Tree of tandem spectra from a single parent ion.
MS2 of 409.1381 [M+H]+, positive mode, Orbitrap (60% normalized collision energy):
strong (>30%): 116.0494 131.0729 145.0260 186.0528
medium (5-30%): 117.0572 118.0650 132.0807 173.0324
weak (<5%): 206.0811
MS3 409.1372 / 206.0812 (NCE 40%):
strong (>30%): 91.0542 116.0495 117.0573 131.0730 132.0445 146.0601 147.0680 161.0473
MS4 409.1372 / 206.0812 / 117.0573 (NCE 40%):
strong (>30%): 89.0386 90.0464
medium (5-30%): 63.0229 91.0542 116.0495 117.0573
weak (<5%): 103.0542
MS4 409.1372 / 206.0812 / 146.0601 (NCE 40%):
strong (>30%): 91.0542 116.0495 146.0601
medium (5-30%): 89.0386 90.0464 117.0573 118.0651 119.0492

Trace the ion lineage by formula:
C20H20F3N2O4+, minus C9H8F3NO gives C11H12NO3+, minus C3H5O3 gives C8H7N+
C20H20F3N2O4+, minus C9H8F3NO gives C11H12NO3+, minus C2H4O2 gives C9H8NO+
FORMULA	C20H19F3N2O4
SMILES	CON=C(C(=O)OC)c1ccccc1CON=C(C)c1cccc(C(F)(F)F)c1
NAME	Trifloxystrobin
